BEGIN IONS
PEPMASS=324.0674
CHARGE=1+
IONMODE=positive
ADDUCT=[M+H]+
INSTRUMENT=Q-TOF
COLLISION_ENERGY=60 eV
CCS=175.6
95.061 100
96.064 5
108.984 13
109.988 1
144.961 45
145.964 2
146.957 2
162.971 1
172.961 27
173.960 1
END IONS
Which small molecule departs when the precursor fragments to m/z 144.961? C9H13N3O
Chemical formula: C15H15Cl2N3O
Structure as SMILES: Cn1ccnc1CN(C(=O)c1cc(Cl)cc(Cl)c1)C1CC1
